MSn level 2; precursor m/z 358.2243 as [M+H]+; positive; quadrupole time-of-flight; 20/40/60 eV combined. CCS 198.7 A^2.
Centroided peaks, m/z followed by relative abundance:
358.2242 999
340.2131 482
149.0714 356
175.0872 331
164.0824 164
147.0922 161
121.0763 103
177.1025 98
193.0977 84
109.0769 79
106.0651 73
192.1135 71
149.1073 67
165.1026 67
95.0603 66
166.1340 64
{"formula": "C19H27N5O2", "smiles": "CC1Cc2c(nn(C)c2C(=O)N2CCC(c3cncn3C)CC2)C(C)O1"}
